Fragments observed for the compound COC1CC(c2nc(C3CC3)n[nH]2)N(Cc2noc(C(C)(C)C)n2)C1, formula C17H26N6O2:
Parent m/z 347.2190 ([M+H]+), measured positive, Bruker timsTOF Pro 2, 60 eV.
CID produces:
**intense (above 30% of base peak)** 160.0876	136.0878	122.0721	86.0602	80.0502	78.0341
**moderate (5-30%)** 189.1138	162.1032	148.0872	133.0763	132.0565	120.0560	112.0760	110.0716	108.0561	107.0604	105.0452	95.0611	82.0532	68.0494
